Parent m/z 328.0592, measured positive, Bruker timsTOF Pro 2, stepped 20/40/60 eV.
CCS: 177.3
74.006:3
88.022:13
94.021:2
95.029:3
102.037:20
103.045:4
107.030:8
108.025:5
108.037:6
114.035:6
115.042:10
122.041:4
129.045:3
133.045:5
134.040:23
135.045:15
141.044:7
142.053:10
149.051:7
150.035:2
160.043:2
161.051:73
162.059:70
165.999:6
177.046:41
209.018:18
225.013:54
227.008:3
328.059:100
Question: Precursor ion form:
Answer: [M+H]+
Question: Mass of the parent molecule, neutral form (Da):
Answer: 327.0511
Question: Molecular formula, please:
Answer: C13H14FN3O2S2
Question: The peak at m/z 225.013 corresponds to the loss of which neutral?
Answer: C4H9NS
Question: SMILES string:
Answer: O=S(=O)(c1ccc(-n2cccn2)c(F)c1)N1CCSCC1
